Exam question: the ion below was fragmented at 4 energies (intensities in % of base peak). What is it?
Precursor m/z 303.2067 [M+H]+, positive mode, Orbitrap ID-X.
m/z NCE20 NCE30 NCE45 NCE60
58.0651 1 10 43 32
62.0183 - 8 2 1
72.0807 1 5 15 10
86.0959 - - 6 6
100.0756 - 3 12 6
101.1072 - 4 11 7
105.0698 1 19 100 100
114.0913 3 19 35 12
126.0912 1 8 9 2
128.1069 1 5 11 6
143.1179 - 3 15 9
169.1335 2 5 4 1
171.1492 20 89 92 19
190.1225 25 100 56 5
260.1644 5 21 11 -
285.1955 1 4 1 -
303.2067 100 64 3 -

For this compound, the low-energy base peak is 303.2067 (C18H27N2O2+) and the high-energy base peak is 105.0698 (C8H9+).
{"formula": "C18H26N2O2", "smiles": "Cc1cccc(CC(=O)N2CCCN(C3CCOC3)CC2)c1"}
